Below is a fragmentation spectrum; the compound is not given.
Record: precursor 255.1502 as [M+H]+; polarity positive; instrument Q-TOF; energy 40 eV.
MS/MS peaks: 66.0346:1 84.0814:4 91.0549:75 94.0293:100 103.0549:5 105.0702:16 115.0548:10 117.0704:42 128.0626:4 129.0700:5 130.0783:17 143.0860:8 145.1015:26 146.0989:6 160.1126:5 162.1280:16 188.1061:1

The [M+H]+ assignment implies a neutral mass of 255.1502 - 1.0073 = 254.1429 Da.
A 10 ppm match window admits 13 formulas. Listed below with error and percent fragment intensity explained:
C13H19FN2O2 -0.5 ppm, 92%
C6H19FN8S -3.2 ppm, 67%
C16H18N2O +4.0 ppm, 98%
C13H22N2OS -9.3 ppm, 90%
Formula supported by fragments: C16H18N2O, +4.0 ppm, RDBE 9.
Product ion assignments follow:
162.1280 C11H16N+, loss of C5H3NO
145.1015 C11H13+, loss of C5H6N2O
143.0860 C11H11+, loss of C5H8N2O
130.0783 C10H10+, loss of C6H9N2O
117.0704 C9H9+, loss of C7H10N2O
115.0548 C9H7+, loss of C7H12N2O
105.0702 C8H9+, loss of C8H10N2O
94.0293 C5H4NO+, loss of C11H15N
91.0549 C7H7+, loss of C9H12N2O; benzyl/tropylium
Candidate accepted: O=C(c1cc[nH]c1)N1CCC(c2ccccc2)CC1, C16H18N2O.
